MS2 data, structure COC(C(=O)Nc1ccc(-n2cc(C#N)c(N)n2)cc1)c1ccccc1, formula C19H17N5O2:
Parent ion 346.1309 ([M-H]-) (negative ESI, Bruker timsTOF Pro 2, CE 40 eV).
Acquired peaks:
90.009 2, 182.036 100, 197.048 2, 209.047 12, 224.058 25, 314.108 3, 315.089 6
CCS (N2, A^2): 205.8
